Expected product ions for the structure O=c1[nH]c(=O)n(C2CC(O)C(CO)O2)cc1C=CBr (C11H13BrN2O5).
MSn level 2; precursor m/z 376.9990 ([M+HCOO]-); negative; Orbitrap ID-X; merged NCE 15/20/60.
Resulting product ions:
- S (> 30 %): 78.918, 330.992 [C11H12BrN2O5-]
- M (5–30 %): 41.998 [CNO-]
- W (≤ 5 %): 44.998
